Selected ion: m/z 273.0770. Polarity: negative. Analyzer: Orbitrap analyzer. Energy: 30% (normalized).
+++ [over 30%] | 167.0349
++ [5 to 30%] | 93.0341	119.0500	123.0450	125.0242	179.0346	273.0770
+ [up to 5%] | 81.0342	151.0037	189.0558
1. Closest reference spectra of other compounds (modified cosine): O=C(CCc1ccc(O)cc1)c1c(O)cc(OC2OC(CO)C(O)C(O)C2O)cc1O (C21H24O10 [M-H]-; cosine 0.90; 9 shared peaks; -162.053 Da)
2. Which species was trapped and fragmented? [M-H]-
3. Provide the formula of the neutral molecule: C15H14O5
4. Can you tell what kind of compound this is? Phenylpropanoids and polyketides > Linear 1,3-diarylpropanoids > Chalcones and dihydrochalcones
5. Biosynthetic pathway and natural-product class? Shikimates and Phenylpropanoids > Flavonoids > Chalcones
6. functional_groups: ketone; phenol; benzene ring
7. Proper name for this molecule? phloretin
8. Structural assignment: O=C(CCc1ccc(O)cc1)c1c(O)cc(O)cc1O
9. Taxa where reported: Vicia faba, Malus pumila and others
